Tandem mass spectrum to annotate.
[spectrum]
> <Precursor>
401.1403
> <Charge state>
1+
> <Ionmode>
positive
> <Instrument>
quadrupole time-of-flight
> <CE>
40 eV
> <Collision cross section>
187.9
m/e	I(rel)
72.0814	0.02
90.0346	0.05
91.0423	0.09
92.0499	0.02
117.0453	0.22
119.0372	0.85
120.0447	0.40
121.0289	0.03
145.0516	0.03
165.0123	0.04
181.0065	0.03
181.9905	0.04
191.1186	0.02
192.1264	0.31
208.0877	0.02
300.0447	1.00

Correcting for [M+H]+, the parent compound comes out at 401.1403 - 1.0073 = 400.1330 Da.
formula_candidates=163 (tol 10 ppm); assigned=C18H20N6O3S; error=+3.2 ppm; rdbe=12
Annotated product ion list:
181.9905 C7H4NO3S+, loss of C11H17N5
120.0447 C7H6NO+, loss of C11H15N5O2S
91.0423 C6H5N+, loss of C12H16N5O3S
90.0346 C6H4N+, loss of C12H17N5O3S
Candidate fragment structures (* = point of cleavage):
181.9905 *C(=O)c1ccc(NS(*)(=O)=O)cc1
120.0447 *Nc1ccc(C(*)=O)cc1
91.0423 *Nc1ccc(*)cc1
90.0346 *Nc1ccc(*)cc1
Result: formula C18H20N6O3S, SMILES c1cc(NS(=O)(=O)c2cccc(-n3cnnn3)c2)ccc1C(=O)N(CC)CC
